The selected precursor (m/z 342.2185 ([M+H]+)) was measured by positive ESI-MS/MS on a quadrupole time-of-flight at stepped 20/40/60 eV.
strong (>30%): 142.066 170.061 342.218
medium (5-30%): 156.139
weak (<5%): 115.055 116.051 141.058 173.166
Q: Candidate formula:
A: C20H27N3O2
Q: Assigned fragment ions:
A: 170.061 C11H8NO+, 156.139 C9H18NO+, 142.066 C10H8N+, 141.058 C10H7N+
Q: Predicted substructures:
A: amide; methoxy; tertiary amine; benzene ring; pyridine; piperidine
Q: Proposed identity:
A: N-{[1-(2-methoxyethyl)piperidin-4-yl]methyl}-2-(quinolin-8-yl)acetamide
Q: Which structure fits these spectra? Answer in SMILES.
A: COCCN1CCC(CNC(=O)Cc2cccc3cccnc23)CC1
